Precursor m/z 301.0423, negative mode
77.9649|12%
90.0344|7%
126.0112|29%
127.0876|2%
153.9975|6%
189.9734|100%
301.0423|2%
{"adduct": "[M-H]-", "candidate_formulas": "C12H15ClN2O3S (+1.3 ppm), C10H8F6N2O2 (+1.9 ppm), C9H13ClF2N2O5 (+4.9 ppm); 68 CHNOPSFCl formulas within 10 ppm", "formula": "C12H15ClN2O3S", "precursor_ion": "C12H14ClN2O3S-", "fragments": "189.9734 C6H5ClNO2S-; 153.9975 C6H4NO2S-; 77.9649 NO2S-", "name": "2-chloro-N-(2-methyl-6-oxopiperidin-3-yl)benzene-1-sulfonamide", "smiles": "CC1NC(=O)CCC1NS(=O)(=O)c1ccccc1Cl", "instrument": "Bruker timsTOF Pro 2", "collision_energy": "40 eV", "ccs": "172.2"}
